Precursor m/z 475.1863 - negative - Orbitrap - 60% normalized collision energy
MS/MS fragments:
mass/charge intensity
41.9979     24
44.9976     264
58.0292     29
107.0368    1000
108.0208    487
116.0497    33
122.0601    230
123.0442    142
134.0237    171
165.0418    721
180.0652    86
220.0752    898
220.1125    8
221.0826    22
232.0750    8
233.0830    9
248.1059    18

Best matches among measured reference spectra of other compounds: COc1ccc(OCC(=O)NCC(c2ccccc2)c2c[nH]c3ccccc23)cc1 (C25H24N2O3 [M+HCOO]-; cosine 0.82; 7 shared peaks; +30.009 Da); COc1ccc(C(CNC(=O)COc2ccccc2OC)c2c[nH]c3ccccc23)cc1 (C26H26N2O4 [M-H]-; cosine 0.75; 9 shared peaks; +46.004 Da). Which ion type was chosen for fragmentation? [M+HCOO]-. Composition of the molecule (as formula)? C26H26N2O4. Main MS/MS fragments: 220.0752 C15H10NO-; 122.0601 C7H8NO-; 108.0208 C6H4O2-. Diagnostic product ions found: 41.9979 = cyanate. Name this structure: N-[2-(1H-indol-3-yl)-2-(4-methoxyphenyl)ethyl]-2-(4-methoxyphenoxy)acetamide. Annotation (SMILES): COc1ccc(OCC(=O)NCC(c2ccc(OC)cc2)c2c[nH]c3ccccc23)cc1.
